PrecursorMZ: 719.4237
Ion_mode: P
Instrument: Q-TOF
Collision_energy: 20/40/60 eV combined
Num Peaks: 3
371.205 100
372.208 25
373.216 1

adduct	[2M+Na]+
formula	C18H28N4O3
